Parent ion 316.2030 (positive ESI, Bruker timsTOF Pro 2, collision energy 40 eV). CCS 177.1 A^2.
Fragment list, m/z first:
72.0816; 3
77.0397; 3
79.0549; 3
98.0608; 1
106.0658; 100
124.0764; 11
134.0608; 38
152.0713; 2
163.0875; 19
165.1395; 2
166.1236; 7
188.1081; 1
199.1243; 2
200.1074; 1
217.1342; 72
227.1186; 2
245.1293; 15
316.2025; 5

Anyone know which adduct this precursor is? [M+H]+. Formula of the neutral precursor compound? C18H25N3O2. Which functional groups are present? amide, pyridine, piperidine, pyrrolidine. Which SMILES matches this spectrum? CCc1ccnc(C(=O)N2CCC(C(=O)N3CCCC3)CC2)c1.
